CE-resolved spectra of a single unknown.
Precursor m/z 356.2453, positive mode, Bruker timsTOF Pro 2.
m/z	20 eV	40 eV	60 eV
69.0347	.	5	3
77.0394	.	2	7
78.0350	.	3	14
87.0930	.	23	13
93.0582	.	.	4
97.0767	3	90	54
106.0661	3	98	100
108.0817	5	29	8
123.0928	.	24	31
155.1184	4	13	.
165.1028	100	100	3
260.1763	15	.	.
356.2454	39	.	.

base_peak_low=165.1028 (C9H13N2O+); base_peak_high=106.0661 (C7H8N+)
adduct	[M+H]+
fragments	260.1763 C15H22N3O+; 165.1028 C9H13N2O+; 155.1184 C8H15N2O+; 123.0928 C7H11N2+; 108.0817 C7H10N+; 106.0661 C7H8N+; 97.0767 C5H9N2+; 87.0930 C4H11N2+
formula	C20H29N5O
smiles	Cc1cc(C)n(C(C)CC(=O)N2CCN(C(C)c3cccnc3)CC2)n1
